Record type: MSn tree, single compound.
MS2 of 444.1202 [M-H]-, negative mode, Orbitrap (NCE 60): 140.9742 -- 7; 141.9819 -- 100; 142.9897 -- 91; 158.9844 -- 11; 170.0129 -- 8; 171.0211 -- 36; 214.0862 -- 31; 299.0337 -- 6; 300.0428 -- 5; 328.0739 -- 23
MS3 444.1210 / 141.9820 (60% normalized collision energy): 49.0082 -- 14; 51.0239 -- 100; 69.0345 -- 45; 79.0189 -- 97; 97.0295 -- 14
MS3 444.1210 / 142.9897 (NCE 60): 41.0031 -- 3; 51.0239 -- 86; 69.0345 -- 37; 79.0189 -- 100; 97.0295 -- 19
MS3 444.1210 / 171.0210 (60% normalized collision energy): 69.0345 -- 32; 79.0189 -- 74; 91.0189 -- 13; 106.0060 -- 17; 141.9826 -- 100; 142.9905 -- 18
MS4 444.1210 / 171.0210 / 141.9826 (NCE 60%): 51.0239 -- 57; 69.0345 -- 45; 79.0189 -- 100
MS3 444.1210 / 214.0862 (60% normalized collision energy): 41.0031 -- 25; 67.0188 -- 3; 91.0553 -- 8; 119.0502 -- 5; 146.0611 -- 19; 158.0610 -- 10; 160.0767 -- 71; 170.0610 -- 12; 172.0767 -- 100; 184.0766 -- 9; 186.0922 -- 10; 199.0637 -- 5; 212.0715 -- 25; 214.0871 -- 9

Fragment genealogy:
C23H23ClNO6-, minus C15H15NO4 gives C8H8ClO2-, minus C2H5 gives C6H3ClO2-
formula	C23H24ClNO6
smiles	C12=C(C(=O)CCC1)C(c1cc(Cl)c(OCC(=O)O)c(OCC)c1)C1=C(CCCC1=O)N2
